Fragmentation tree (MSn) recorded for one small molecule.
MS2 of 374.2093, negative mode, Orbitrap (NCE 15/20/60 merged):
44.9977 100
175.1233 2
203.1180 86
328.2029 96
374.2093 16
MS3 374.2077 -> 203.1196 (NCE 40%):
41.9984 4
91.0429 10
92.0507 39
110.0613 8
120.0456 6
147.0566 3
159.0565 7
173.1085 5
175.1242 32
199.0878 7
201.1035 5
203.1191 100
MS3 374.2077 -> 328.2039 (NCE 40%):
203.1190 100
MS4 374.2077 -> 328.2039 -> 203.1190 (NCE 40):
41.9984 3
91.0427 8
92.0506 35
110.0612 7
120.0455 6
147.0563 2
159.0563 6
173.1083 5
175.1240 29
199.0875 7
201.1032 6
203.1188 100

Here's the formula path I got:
C20H28N3O4- -(C8H13NO3)-> C12H15N2O-
C20H28N3O4- -(CH2O2)-> C19H26N3O2- -(C7H11NO)-> C12H15N2O-
{"adduct": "[M+HCOO]-", "formula": "C19H27N3O2", "smiles": "O=C(Nc1cccc(C(=O)N2CCCCC2)c1)NC1CCCCC1"}
